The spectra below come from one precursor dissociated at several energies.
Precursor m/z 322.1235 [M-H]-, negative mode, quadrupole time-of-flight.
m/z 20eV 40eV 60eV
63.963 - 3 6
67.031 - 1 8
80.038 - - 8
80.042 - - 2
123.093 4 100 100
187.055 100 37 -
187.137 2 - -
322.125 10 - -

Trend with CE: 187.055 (C7H11N2O2S-) dominant early, 123.093 (C7H11N2-) dominant late.
1. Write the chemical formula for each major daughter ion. 187.055 C7H11N2O2S-; 123.093 C7H11N2-
2. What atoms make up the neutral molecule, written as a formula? C15H21N3O3S
3. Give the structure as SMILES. CC(C)Cn1cnc(S(=O)(=O)NC(CO)c2ccccc2)c1
